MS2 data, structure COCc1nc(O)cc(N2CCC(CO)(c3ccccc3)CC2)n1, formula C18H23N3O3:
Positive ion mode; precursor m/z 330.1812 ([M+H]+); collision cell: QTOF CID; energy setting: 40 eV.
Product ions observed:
mz | int
80.050 | 0.07
91.055 | 0.22
101.072 | 0.12
105.071 | 0.09
129.070 | 0.17
137.059 | 0.07
138.067 | 0.08
155.086 | 0.07
164.082 | 0.09
168.077 | 1.00
172.113 | 0.20
182.094 | 0.07
189.090 | 0.10
190.123 | 0.17
194.093 | 0.07
229.135 | 0.07
242.118 | 0.09
298.156 | 0.20
312.171 | 0.09
330.182 | 0.43
Collision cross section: 184.3
